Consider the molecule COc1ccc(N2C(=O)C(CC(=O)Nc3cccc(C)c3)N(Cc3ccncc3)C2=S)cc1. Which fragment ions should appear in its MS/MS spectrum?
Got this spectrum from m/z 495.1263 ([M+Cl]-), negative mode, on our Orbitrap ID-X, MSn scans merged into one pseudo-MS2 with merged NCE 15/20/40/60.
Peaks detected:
ions = [(272.085, 100), (107.037, 24), (459.148, 16), (149.017, 14), (117.045, 8), (238.097, 8), (103.030, 6), (256.090, 4), (57.975, 3), (106.066, 2)]
